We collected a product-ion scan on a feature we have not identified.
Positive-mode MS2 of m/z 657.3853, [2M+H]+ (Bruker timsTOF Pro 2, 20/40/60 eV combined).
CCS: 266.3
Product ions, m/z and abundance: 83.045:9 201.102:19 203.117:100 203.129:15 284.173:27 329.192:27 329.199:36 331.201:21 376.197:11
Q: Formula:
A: C18H24N4O2
Q: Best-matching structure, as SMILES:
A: CCCCc1noc(C(C)Nc2ccc3c(c2)CCN3C(C)=O)n1
